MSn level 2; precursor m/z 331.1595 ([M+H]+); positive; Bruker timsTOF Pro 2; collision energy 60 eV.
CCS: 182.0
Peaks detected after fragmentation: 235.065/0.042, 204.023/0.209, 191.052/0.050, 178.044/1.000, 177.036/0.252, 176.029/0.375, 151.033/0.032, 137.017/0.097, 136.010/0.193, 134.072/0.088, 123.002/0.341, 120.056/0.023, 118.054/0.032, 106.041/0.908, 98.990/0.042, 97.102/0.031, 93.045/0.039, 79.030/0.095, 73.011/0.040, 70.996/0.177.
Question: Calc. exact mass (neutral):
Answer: 330.1514
Question: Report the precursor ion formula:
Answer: C17H23N4OS+
Question: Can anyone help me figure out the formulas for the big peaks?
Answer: 204.023 C9H6N3OS+, 178.044 C8H8N3S+, 176.029 C8H6N3S+, 136.010 C6H4N2S+, 123.002 C5H3N2S+
Question: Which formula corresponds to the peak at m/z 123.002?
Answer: C5H3N2S+
Question: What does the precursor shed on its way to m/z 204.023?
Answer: C8H17N
Question: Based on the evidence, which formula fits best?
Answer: C17H22N4OS
Question: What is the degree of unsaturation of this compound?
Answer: 9
Question: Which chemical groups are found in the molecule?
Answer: amide, thiazole, pyrimidine
Question: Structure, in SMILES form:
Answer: Cc1nc(-c2ncccn2)sc1C(=O)N(C)CC1CCCCC1
